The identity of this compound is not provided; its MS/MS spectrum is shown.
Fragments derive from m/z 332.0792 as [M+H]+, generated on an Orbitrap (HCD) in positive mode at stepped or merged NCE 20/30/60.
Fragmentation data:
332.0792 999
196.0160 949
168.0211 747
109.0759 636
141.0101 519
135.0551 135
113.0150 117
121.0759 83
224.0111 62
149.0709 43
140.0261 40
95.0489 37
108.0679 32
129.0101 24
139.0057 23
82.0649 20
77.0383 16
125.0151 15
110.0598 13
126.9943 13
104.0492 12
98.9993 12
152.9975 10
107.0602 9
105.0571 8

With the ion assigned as [M+H]+, the free molecule has mass 332.0792 - 1.0073 = 331.0719.
Candidates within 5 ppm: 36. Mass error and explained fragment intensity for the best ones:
C16H14ClN3O3 -1.3 ppm, 100%
C9H14ClN9OS -3.4 ppm, 100%
C12H15FN3O5P -4.3 ppm, 100%
C13H15ClFN3O4 -4.8 ppm, 100%
Coverage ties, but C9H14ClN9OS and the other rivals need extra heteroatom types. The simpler C16H14ClN3O3 is right (-1.3 ppm; RDBE 11).
Candidate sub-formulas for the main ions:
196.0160 C9H7ClNO2+, loss of C7H8N2O
168.0211 C8H7ClNO+, loss of C8H8N2O2
141.0101 C7H6ClO+, loss of C9H9N3O2
135.0551 C7H7N2O+, loss of C9H8ClNO2
109.0759 C6H9N2+, loss of C10H6ClNO3
Pretty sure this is 2-(6-chloro-3-oxo-2,3-dihydro-4H-1,4-benzoxazin-4-yl)-N-(4-methylpyridin-3-yl)acetamide, C16H14ClN3O3, SMILES Cc1ccncc1NC(=O)CN1C(=O)COc2ccc(Cl)cc21.
